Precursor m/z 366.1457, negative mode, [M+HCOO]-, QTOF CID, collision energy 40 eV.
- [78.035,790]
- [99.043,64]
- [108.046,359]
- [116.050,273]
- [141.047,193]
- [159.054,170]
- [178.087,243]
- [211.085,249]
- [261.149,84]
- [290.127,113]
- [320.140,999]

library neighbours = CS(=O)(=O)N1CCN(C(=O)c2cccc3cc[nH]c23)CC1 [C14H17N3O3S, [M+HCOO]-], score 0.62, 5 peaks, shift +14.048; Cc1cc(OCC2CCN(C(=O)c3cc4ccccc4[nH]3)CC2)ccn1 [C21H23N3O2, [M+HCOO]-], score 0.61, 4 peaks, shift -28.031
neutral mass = 321.1477
candidate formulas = C19H19N3O2 (-0.7 ppm), C7H16F5N9 (+8.1 ppm), C15H25ClFNO3 (-10.0 ppm); 34 CHNOPSFCl formulas within 10 ppm
formula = C19H19N3O2
fragments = 320.140 C19H18N3O2-; 290.127 C18H16N3O-; 141.047 C9H5N2-; 116.050 C8H6N-; 108.046 C6H6NO-; 99.043 C5H7O2-; 78.035 C5H4N-
groups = amide, pyridine
smiles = O=C(NC1CCCOC1c1ccncc1)c1cc2ccccn2c1
